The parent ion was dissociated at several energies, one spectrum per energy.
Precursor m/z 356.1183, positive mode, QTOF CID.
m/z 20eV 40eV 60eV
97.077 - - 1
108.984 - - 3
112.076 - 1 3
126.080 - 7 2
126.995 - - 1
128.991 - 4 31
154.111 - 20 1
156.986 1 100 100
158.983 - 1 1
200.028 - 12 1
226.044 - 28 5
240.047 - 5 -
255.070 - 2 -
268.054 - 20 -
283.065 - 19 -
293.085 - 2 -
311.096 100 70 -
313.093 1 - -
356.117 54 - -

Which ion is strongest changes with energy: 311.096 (C15H17ClFN2O2+) at the low end, 156.986 (C7H3ClFO+) at the high end.
Q: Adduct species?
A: [M+H]+
Q: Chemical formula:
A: C16H19ClFN3O3
Q: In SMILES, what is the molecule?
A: NC(=O)C1(N2CCN(C(=O)c3cccc(F)c3Cl)CC2)CCOC1
Q: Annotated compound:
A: 3-[4-(2-chloro-3-fluorobenzoyl)piperazin-1-yl]oxolane-3-carboxamide
